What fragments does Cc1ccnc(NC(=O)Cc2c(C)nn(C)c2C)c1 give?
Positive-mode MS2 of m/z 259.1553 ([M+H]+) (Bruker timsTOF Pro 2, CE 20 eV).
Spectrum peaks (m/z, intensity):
mz:109.077 int:100
mz:151.087 int:65
mz:259.156 int:61
mz:123.092 int:31
Ion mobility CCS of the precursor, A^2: 162.3
